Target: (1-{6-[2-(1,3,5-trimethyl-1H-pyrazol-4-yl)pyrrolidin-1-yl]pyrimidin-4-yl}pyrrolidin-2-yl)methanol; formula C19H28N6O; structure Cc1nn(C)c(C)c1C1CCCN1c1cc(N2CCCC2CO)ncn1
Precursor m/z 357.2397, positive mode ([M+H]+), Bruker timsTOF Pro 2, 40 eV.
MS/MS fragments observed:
163.124 60 C10H15N2+
208.132 6 C10H16N4O+
229.145 5 C13H17N4+
247.156 100 C13H19N4O+
357.240 31 C19H29N6O+
Ion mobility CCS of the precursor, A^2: 185.2
